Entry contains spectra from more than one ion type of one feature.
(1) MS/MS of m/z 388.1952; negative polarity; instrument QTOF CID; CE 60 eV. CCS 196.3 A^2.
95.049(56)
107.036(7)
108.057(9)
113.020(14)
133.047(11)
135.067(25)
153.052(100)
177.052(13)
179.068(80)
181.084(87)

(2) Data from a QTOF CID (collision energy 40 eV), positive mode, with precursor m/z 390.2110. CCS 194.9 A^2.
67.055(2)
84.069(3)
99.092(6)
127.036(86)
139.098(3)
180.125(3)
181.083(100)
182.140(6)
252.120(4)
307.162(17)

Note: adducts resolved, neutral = 389.2025 from 388.1952 as [M-H]-, 389.2037 from 390.2110 as [M+H]+.
- Neutral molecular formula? C20H25F2N5O
- Which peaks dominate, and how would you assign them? from the [M-H]- precursor, 181.084 C11H11F2-; 179.068 C11H9F2-; 153.052 C9H7F2-; 135.067 C6H7N4-; 95.049 C6H7O-
- Compound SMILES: Cc1nc(CN2CCN(C(=O)C3(c4cc(F)cc(F)c4)CCCC3)CC2)n[nH]1
